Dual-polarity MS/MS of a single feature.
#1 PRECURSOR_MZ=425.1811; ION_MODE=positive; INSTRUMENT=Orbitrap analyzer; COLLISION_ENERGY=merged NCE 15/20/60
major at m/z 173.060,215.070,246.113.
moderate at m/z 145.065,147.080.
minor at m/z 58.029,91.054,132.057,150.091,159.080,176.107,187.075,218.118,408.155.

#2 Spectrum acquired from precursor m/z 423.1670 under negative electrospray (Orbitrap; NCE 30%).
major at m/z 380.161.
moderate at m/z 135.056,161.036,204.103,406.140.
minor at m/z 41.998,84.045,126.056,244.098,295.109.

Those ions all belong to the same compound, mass 424.1738 from 425.1811 as [M+H]+; 424.1743 from 423.1670 as [M-H]-.
1. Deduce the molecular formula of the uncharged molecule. C22H24N4O5
2. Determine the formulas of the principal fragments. from the [M-H]- precursor, 406.140 C22H20N3O5-, 380.161 C21H22N3O4-, 204.103 C12H14NO2-, 161.036 C8H5N2O2-, 135.056 C7H7N2O-
3. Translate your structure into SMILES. COc1ccc(C2C(C(=O)Nc3cccc(C(=O)NC(N)=O)c3)CCC(=O)N2C)cc1
